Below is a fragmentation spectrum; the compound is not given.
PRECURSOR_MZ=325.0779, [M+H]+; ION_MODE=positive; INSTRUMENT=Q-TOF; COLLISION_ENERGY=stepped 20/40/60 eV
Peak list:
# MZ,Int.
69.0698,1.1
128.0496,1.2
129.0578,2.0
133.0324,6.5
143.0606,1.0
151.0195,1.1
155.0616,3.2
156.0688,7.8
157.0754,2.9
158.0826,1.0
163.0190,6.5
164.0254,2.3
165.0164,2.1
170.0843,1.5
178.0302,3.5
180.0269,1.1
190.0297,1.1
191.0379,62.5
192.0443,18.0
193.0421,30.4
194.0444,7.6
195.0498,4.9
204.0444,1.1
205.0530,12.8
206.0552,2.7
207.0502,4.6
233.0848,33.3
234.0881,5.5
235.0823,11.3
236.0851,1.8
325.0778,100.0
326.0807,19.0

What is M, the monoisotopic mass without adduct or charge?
324.0699
Precursor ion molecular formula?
C15H18ClN2O2S+
Identify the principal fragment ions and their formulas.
233.0848 C13H14ClN2+, 205.0530 C11H10ClN2+, 191.0379 C10H8ClN2+, 156.0688 C10H8N2+, 133.0324 C5H9O2S+
Determine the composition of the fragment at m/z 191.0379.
C10H8ClN2+
Assign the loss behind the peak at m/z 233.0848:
C2H4O2S
Empirical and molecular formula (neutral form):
C15H17ClN2O2S
Number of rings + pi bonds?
8
Which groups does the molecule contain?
aniline nitrogen, benzene ring, pyridine, aryl chloride
Translate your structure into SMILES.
c1(Cl)ccc2nccc(N(C)CC3CCS(=O)(=O)C3)c2c1
